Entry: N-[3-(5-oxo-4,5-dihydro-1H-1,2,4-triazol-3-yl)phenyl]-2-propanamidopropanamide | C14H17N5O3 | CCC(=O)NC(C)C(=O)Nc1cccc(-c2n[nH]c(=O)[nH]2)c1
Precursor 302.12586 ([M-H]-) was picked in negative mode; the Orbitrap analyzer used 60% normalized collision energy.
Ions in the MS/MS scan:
m/z	relative abundance	Ion
41.99806	0.699	CNO-
117.04561	0.203
120.04482	0.299	C7H6NO-
148.05142	0.197
165.00931	0.192
175.06178	1.000	C8H7N4O-
